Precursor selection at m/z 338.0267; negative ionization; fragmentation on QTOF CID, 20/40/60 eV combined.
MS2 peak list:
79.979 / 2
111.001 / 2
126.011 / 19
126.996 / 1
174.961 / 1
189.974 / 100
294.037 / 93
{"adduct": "[M-H]-", "formula": "C15H14ClNO4S", "smiles": "O=C(O)Cc1ccccc1CNS(=O)(=O)c1ccc(Cl)cc1", "name": "2-{2-[(4-chlorobenzenesulfonamido)methyl]phenyl}acetic acid"}
